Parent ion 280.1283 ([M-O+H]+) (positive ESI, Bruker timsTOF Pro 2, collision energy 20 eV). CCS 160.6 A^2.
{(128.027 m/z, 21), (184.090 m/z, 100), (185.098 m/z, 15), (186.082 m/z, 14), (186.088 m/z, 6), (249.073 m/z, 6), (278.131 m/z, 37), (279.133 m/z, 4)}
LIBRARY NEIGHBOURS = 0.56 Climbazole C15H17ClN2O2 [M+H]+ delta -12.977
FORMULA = C14H18FN3OS
FRAGMENTS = 249.073 C12H12FN3S+; 184.090 C8H14N3S+; 128.027 C4H6N3S+
SMILES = CC(C)(C)c1nnc(SCCOc2ccccc2F)[nH]1
